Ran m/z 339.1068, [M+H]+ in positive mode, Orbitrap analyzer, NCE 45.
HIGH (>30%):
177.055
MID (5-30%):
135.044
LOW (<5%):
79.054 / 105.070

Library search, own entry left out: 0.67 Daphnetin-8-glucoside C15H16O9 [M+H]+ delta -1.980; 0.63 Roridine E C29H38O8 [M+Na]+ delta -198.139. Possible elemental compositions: C11H19ClN4O6 (+0.6 ppm), C10H16F6N4S (-1.4 ppm), C11H23N4O2PS2 (-1.4 ppm), C16H18O8 (-1.9 ppm), C12H20ClFN4O2S (+4.6 ppm); 40 CHNOPSFCl formulas within 5 ppm. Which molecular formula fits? C16H18O8. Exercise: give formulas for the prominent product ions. 177.055 C10H9O3+; 135.044 C8H7O2+. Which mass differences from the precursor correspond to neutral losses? C6H10O5 (an anhydrohexose) to 177.055. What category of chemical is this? Coumarin glycosides. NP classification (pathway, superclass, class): Shikimates and Phenylpropanoids > Coumarins > Simple coumarins. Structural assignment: Cc1cccc2oc(=O)cc(OC3OC(CO)C(O)C(O)C3O)c12. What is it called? Gerberinside. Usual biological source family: Asteraceae.
